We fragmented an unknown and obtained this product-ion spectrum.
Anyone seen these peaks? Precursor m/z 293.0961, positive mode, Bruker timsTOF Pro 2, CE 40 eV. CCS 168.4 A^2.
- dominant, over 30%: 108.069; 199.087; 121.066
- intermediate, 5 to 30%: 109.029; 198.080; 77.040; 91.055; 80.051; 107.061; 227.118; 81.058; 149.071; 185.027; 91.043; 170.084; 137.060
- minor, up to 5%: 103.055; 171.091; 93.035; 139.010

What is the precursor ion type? [M+H]+
Exact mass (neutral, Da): 292.0882
What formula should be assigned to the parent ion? C14H17N2O3S+
Top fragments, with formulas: 185.027 C8H9O3S+; 121.066 C8H9O+; 108.069 C6H8N2+; 107.061 C6H7N2+; 91.055 C7H7+; 91.043 C6H5N+; 80.051 C5H6N+; 77.040 C6H5+
How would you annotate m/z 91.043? C6H5N+
The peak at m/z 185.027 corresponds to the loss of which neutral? C6H8N2
Informative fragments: 77.040 = phenyl
Which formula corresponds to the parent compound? C14H16N2O3S
How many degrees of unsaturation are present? 8
Which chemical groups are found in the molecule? sulfonamide, benzene ring, pyridine
SMILES: c1cc(OCC)ccc1S(=O)(=O)Nc1ncccc1C
